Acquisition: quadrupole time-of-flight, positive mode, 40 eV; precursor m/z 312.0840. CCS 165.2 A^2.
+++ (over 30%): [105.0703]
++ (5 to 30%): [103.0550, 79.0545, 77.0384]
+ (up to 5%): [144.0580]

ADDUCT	[M+H]+
NEUTRAL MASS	311.0762
PRECURSOR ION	C13H18N3O2S2+
FRAGMENTS	105.0703 C8H9+; 103.0550 C8H7+; 79.0545 C6H7+; 77.0384 C6H5+
DIAGNOSTIC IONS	77.0384 = phenyl
FORMULA	C13H17N3O2S2
RDBE	7
GROUPS	aniline nitrogen; sulfonamide; benzene ring
NAME	2-phenyl-N-[5-(propan-2-yl)-1,3,4-thiadiazol-2-yl]ethane-1-sulfonamide
SMILES	CC(C)c1nnc(NS(=O)(=O)CCc2ccccc2)s1
